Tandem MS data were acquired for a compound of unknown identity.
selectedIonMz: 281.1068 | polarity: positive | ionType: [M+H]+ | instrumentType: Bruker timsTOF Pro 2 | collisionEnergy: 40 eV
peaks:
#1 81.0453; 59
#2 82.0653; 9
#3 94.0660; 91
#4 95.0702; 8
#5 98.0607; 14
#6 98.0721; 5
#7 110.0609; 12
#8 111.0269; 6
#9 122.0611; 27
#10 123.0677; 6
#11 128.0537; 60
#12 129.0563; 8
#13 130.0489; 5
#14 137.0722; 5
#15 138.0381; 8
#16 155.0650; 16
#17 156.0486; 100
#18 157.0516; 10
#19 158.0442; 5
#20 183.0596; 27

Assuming [M+H]+, subtracting the adduct gives 281.1068 - 1.0073 = 280.0995 Da for the neutral.
Tolerance 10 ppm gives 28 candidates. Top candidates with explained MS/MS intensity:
C12H16N4O2S +0.5 ppm, 96%
C9H17FN4O3S -3.6 ppm, 96%
C10H21N2O3PS -5.5 ppm, 92%
Tied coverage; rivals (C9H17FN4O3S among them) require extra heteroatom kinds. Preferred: C12H16N4O2S, +0.5 ppm, RDBE 7.
Identify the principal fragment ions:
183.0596 C8H11N2OS+, loss of C4H6N2O
156.0486 C7H10NOS+, loss of C5H7N3O
155.0650 C7H11N2S+, loss of C5H6N2O2
128.0537 C6H10NS+, loss of C6H7N3O2
122.0611 C7H8NO+, loss of C5H9N3OS
110.0609 C6H8NO+, loss of C6H9N3OS
98.0607 C5H8NO+, loss of C7H9N3OS
94.0660 C6H8N+, loss of C6H9N3O2S
81.0453 C4H5N2+, loss of C8H12N2O2S
Putative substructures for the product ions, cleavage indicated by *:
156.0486 *C1CSC2(C)CCC(=O)N12
98.0607 *N1C(=O)CCC1(*)C
81.0453 *Cc1cc[nH]n1
Answer: C12H16N4O2S, CC12CCC(=O)N1C(C(=O)NCc1cc[nH]n1)CS2
